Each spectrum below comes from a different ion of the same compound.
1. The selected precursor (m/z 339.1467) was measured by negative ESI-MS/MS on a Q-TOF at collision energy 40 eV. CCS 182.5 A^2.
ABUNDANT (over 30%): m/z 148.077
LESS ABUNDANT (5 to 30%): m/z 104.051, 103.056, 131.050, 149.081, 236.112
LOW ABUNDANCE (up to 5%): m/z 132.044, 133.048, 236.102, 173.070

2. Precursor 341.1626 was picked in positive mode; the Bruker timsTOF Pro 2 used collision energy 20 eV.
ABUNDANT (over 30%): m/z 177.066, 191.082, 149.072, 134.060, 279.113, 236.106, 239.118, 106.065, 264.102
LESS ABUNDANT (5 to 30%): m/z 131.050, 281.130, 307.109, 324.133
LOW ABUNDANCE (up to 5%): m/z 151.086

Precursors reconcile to 340.1540 from 339.1467 as [M-H]-; 340.1553 from 341.1626 as [M+H]+.
{"formula": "C18H20N4O3", "fragments": "from the [M+H]+ precursor, 279.113 C17H15N2O2+, 191.082 C10H11N2O2+, 177.066 C9H9N2O2+, 149.072 C8H9N2O+, 134.060 C8H8NO+", "smiles": "NC(=O)NC(CC(=O)NC(C(N)=O)c1ccccc1)c1ccccc1"}
